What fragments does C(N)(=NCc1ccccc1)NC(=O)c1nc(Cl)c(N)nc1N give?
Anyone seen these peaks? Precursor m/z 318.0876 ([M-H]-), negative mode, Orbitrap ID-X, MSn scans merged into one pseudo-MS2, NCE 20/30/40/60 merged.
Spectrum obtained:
40.0064: 8 CN2-; 41.9982: 11 CNO-; 65.0142: 100; 66.0094: 22 C2N3-; 90.0095: 6 C4N3-; 107.0360: 11 C4H3N4-; 108.0200: 51; 131.0610: 20 C8H7N2-; 143.0124: 64 C4H4ClN4-; 168.9915: 10 C5H2ClN4O-; 186.0181: 45 C5H5ClN5O-; 318.0866: 39 C13H13ClN7O-
